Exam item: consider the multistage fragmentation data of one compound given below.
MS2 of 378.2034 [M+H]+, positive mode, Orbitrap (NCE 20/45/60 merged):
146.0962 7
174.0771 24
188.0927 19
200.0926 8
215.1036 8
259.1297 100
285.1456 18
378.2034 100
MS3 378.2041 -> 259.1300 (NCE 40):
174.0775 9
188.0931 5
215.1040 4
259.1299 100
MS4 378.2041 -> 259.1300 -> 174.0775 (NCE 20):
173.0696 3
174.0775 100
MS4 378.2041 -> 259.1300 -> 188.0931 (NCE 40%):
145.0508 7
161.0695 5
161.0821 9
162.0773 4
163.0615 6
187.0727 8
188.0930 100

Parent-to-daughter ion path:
C20H24N7O+ -(C8H9N)-> C12H15N6O+ -(C4H7NO)-> C8H8N5+
C20H24N7O+ -(C8H9N)-> C12H15N6O+ -(C3H5NO)-> C9H10N5+
FORMULA: C20H23N7O
NAME: 4-[2-(4-phenylpiperazinyl)pteridin-4-yl]morpholine
SMILES: n1ccnc2nc(N3CCN(c4ccccc4)CC3)nc(N3CCOCC3)c12
